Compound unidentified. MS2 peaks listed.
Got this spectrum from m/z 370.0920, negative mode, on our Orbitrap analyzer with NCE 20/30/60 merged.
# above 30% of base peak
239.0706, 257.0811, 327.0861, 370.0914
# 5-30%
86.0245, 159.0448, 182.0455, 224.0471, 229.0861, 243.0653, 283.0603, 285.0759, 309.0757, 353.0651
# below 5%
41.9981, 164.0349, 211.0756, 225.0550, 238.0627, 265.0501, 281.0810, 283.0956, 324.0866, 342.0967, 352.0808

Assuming [M-H]-, subtracting the adduct gives 370.0920 + 1.0073 = 371.0993 Da for the neutral.
At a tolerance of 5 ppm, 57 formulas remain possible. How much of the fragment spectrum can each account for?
C12H20ClF2N5O2S -0.4 ppm, 99%
C13H18N5O6P -0.5 ppm, 100%
C19H17NO7 -3.3 ppm, 99%
Rather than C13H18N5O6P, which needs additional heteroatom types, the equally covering C19H17NO7 is selected (-3.3 ppm, RDBE 12).
Working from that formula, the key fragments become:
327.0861 C18H15O6-, loss of isocyanic acid (CHNO)
285.0759 C16H13O5-, loss of C3H3NO2
283.0603 C16H11O5-, loss of C3H5NO2
257.0811 C15H13O4-, loss of C4H3NO3
239.0706 C15H11O3-, loss of C4H5NO4
Proposed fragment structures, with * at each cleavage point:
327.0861 *C1=C(O)C2(O)C(=O)C3=C(O)c4c(O)cccc4CC3CC2CC1=O
285.0759 *C(=O)CC1CC2Cc3cccc(O)c3C(O)=C2C(=O)C1(*)O
283.0603 *C(=O)CC1CC2Cc3cccc(O)c3C(O)=C2C(=O)C1(*)O
257.0811 *CC1CC2Cc3cccc(O)c3C(O)=C2C(=O)C1(*)O
Compound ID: Incyclinide; molecular formula C19H17NO7; SMILES c12c(O)cccc1CC1CC3CC(=O)C(C(N)=O)=C(O)C3(O)C(=O)C1=C2O
Compound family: Phenylpropanoids and polyketides / Tetracyclines
